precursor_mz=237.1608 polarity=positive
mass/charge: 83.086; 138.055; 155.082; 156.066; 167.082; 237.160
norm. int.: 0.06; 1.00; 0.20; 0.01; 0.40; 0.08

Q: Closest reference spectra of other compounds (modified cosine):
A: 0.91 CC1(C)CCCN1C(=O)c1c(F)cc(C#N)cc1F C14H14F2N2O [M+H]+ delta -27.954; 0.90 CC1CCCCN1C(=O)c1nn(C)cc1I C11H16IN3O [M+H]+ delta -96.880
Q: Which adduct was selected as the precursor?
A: [M+H-H2O]+
Q: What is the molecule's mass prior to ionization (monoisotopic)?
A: 254.1630
Q: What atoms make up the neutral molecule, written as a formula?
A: C13H22N2O3
Q: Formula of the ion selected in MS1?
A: C13H21N2O2+
Q: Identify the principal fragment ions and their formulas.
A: 167.082 C8H11N2O2+; 155.082 C7H11N2O2+; 138.055 C7H8NO2+
Q: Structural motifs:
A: amide; alcohol
Q: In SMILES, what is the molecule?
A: O=C(NCC(C)(O)C(C)C)c1ncoc1C(C)C
Q: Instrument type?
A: Bruker timsTOF Pro 2
Q: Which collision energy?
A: 20 eV
Q: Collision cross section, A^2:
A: 151.7
